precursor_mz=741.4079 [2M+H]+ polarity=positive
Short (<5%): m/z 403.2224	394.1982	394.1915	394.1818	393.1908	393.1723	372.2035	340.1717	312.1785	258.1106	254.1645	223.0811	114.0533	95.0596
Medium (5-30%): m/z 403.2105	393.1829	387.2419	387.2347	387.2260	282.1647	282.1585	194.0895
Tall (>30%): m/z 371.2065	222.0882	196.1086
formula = C20H26N4O3
smiles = CCc1ccc(CC)c(NC(=O)C2OCC(=O)N(C)C2c2cnn(C)c2)c1
instrument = Bruker timsTOF Pro 2
collision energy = 40 eV
ccs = 276.6
